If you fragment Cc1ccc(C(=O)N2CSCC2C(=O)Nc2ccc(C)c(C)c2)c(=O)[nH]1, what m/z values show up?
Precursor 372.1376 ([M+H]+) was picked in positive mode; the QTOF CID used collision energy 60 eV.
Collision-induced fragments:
big peaks, 30-100%:
136.0398
mid-size peaks, 5-30%:
80.0496 108.0450
